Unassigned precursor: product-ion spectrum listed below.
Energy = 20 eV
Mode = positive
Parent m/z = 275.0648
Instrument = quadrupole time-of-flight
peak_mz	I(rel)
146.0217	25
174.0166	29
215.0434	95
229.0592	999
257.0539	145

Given [M+H]+, one obtains M = 275.0648 - 1.0073 = 274.0575 Da.
Elemental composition C11H9F3N2O3 (+3.6 ppm, RDBE 7), picked from 41 formulas within 10 ppm.
Which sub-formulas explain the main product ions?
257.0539 C11H8F3N2O2+, loss of water (H2O)
229.0592 C10H8F3N2O+, loss of formic acid (or H2O + CO) (CH2O2)
215.0434 C9H6F3N2O+, loss of C2H4O2
Which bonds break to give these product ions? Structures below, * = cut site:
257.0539 *C(=O)C1(NC(=O)c2ccc(C(F)(F)F)cn2)CC1
229.0592 *C1(NC(=O)c2ccc(C(F)(F)F)cn2)CC1
All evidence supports C11H9F3N2O3 with the connectivity O=C(NC1(C(=O)O)CC1)c1ccc(C(F)(F)F)cn1.
